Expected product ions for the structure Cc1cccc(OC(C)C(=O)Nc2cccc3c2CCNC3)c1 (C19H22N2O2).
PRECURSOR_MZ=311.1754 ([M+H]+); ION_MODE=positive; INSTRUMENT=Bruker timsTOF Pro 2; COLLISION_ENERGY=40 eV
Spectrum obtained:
(91.0548,60) (C7H7+);(107.0861,31) (C8H11+);(115.0548,14) (C9H7+);(117.0706,18) (C9H9+);(120.0815,15) (C8H10N+);(130.0660,32) (C9H8N+);(131.0736,70) (C9H9N+);(132.0811,52) (C9H10N+);(135.0812,100) (C9H11O+);(143.0739,36) (C10H9N+);(144.0810,18) (C10H10N+);(145.0781,19) (C9H9N2+);(146.0846,23) (C9H10N2+);(146.0973,60) (C10H12N+);(158.0971,92) (C11H12N+);(172.0762,17) (C11H10NO+);(174.0920,28) (C11H12NO+);(186.0916,23) (C12H12NO+)
